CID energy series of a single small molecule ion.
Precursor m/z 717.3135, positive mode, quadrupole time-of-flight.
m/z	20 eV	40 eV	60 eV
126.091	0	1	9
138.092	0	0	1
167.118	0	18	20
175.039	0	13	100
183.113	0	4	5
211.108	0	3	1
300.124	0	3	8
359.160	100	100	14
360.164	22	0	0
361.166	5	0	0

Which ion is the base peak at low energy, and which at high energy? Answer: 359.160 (C19H23N2O5+) and 175.039 (C10H7O3+), respectively.
Adduct: [2M+H]+. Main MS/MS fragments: 359.160 C19H23N2O5+, 175.039 C10H7O3+, 167.118 C9H15N2O+. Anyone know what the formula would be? C19H22N2O5. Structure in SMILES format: CNC(=O)C12CCOCC1CN(C(=O)c1coc3ccc(OC)cc13)C2.
